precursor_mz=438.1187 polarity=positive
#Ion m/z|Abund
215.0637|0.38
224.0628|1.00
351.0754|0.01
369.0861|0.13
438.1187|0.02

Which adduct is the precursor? [M+H]+
Molecule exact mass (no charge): 437.1122
Candidate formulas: C22H17F2N5OS (-1.7 ppm), C16H31Cl2FNO3PS (-2.1 ppm), C13H25F2N3O7S2 (+2.8 ppm), C16H17ClFN9O3 (-2.9 ppm), C14H26Cl2FN3O7 (-4.0 ppm); 124 CHNOPSFCl formulas within 5 ppm
Best-fit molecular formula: C22H17F2N5OS
Annotate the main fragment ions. 369.0861 C20H15F2N2OS+, 224.0628 C10H8F2N3O+, 215.0637 C12H11N2S+
Putative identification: Isavuconazole
Molecular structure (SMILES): CC(c1nc(-c2ccc(C#N)cc2)cs1)C(O)(Cn1cncn1)c1cc(F)ccc1F
MS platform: Orbitrap ID-X
Energy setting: 20% (normalized)
